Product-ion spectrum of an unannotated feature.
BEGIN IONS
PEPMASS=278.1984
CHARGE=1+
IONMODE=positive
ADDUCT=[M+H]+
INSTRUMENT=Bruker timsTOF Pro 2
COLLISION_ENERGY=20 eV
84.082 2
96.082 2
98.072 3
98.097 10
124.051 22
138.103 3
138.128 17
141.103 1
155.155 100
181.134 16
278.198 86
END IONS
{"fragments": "181.134 C10H17N2O+; 155.155 C9H19N2+; 138.128 C9H16N+; 138.103 C7H12N3+; 124.051 C5H6N3O+; 98.097 C6H12N+", "formula": "C14H23N5O", "groups": "tertiary amine; urea; piperidine; pyrazole", "smiles": "Cn1ccc(NC(=O)NCC2CCCCN2C2CC2)n1"}
